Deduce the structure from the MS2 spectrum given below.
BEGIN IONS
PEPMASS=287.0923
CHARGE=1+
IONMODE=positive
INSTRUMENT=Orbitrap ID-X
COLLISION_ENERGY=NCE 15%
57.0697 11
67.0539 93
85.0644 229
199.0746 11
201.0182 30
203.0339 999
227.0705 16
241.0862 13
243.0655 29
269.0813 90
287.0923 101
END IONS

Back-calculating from [M+H-H2O]+, 287.0923 + 17.0033 yields a neutral mass of 304.0956 Da.
5 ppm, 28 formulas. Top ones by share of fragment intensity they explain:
C11H19F3O4S -0.1 ppm, 32%
C9H16N6O4S +0.7 ppm, 99%
C8H18ClFN4O5 +2.0 ppm, 99%
C16H16O6 +3.0 ppm, 99%
C14H18F2O3S +3.7 ppm, 99%
Parsimony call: C16H16O6 (+3.0 ppm, RDBE 9) beats C9H16N6O4S, which covers the fragments equally but needs more heteroatom kinds.
Formulas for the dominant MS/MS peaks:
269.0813 C16H13O4+, loss of water (H2O)
203.0339 C11H7O4+, loss of C5H8O
201.0182 C11H5O4+, loss of C5H10O
85.0644 C5H9O+, loss of C11H6O4
67.0539 C5H7+, loss of C11H8O5
Output: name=Heraclenol; formula=C16H16O6; smiles=CC(C)(O)C(O)COc1c2occc2cc2ccc(=O)oc12
Compound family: Coumarins and derivatives / Furanocoumarins
Reported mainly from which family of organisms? Rutaceae
